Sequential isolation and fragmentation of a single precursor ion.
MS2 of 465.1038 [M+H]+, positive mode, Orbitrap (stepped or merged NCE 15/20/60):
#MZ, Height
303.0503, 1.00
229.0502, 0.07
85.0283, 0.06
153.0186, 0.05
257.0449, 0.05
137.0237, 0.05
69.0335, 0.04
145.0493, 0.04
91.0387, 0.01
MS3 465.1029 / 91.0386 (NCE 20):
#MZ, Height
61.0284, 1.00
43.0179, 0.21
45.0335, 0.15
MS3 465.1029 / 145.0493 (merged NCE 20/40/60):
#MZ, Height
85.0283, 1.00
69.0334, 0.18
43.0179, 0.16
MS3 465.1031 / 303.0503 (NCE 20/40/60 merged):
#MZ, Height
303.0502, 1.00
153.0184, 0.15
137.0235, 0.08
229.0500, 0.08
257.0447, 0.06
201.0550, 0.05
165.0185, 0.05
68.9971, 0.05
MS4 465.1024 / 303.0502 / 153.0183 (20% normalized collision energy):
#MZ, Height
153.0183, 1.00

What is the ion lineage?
C21H21O12+, minus C18H14O9 gives C3H7O3+
C21H21O12+, minus C15H12O8 gives C6H9O4+
C21H21O12+, minus C6H10O5 gives C15H11O7+
formula	C21H20O12
class	Flavonoids / Flavonoid glycosides
smiles	C1(O)C(CO)OC(Oc2c(-c3ccc(O)c(O)c3)oc3cc(O)cc(O)c3c2=O)C(O)C1O
reported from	Hypericum perforatum, Malus pumila and 1008 more
